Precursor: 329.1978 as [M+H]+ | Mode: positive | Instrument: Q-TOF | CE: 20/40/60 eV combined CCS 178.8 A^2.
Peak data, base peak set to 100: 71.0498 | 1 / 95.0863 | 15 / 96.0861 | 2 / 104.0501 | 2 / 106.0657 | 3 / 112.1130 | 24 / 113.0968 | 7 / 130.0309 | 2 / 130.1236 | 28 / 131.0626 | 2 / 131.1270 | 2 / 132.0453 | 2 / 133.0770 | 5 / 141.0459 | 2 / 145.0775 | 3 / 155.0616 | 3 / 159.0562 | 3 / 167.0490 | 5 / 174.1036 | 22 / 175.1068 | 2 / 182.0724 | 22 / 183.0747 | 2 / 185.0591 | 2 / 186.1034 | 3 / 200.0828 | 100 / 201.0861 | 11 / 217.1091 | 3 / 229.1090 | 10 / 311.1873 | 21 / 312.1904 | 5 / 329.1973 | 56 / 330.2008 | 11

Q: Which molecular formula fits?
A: C18H24N4O2
Q: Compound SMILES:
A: c1(NC(=O)N2CCCC2(CC)CO)cn(C)nc1-c1ccccc1
Q: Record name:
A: 2-ethyl-2-(hydroxymethyl)-N-(1-methyl-3-phenyl-1H-pyrazol-4-yl)pyrrolidine-1-carboxamide
